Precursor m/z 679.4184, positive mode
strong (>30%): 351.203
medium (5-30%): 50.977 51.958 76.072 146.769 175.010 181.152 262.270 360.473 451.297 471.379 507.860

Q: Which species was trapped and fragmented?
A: [2M+Na]+
Q: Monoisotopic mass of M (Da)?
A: 328.2151
Q: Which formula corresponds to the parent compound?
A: C20H28N2O2
Q: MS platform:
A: Bruker timsTOF Pro 2
Q: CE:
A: stepped 20/40/60 eV
Q: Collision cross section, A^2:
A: 244.4
